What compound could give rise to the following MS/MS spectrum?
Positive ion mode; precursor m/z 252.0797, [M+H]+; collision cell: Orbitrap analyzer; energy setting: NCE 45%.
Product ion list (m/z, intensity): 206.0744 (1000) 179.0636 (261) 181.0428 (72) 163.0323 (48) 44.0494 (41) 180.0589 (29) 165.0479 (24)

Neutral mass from [M+H]+: 252.0797 - 1.0073 = 251.0724 Da.
Mass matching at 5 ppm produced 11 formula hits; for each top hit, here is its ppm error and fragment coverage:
C10H15ClFNO3 -0.1 ppm, 80%
C11H13N3O2S -1.7 ppm, 100%
C5H12F3N3O5 -1.9 ppm, 74%
C8H11F2N3O4 +2.6 ppm, 5%
The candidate C11H13N3O2S wins on explained fragment intensity; error -1.7 ppm, RDBE 7.
With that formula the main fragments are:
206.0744 C10H12N3S+, loss of formic acid (or H2O + CO) (CH2O2)
163.0323 C8H7N2S+, loss of C3H7NO2
44.0494 C2H6N+, loss of C9H8N2O2S
Portions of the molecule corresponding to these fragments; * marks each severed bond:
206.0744 *C(C)Nc1ncnc2sc(C)c(C)c12
163.0323 *c1ncnc2sc(C)c(C)c12
These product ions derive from Cc1sc2ncnc(NC(C)C(=O)O)c2c1C, molecular formula C11H13N3O2S.
